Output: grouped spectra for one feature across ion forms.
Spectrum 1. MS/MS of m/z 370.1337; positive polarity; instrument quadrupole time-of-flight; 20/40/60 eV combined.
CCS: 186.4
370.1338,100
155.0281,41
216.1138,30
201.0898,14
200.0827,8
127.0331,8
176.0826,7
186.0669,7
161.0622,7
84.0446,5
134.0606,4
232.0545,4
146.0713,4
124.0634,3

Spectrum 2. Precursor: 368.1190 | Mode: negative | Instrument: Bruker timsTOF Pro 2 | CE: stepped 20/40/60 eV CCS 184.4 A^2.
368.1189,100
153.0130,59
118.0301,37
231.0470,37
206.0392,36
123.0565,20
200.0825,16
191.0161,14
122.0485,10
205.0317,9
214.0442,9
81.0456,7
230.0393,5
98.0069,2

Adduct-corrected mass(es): 369.1264 from 370.1337 as [M+H]+, 369.1263 from 368.1190 as [M-H]-.
Q: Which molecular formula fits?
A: C18H19N5O2S
Q: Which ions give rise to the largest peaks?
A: from the [M-H]- precursor, 214.0442 C11H8N3S-, 206.0392 C9H8N3OS-, 200.0825 C11H10N3O-, 153.0130 C6H5N2OS-, 123.0565 C6H7N2O-
Q: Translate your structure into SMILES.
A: c1ccc(OC)c(-c2nnc(SCc3nc(C)cc(O)n3)n2CC=C)c1
